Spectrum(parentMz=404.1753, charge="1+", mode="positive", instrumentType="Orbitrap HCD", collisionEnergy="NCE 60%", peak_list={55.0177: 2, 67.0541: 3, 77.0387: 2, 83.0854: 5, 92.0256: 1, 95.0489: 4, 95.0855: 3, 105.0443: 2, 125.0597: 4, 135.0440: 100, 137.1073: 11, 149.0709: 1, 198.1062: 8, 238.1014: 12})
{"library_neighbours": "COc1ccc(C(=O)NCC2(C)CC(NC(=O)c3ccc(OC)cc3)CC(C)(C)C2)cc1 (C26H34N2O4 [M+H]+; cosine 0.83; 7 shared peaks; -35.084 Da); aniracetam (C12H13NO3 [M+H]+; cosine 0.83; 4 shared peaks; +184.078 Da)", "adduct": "[M+H]+", "formula": "C19H25N5O3S", "precursor_ion": "C19H26N5O3S+", "fragments": "238.1014 C11H16N3OS+, 198.1062 C9H16N3S+, 135.0440 C8H7O2+, 95.0489 C6H7O+, 83.0854 C6H11+", "groups": "amide; methoxy; thioether; benzene ring", "smiles": "COc1ccc(C(=O)NNC(=O)CSc2nnc(C3CCCCC3)n2C)cc1"}
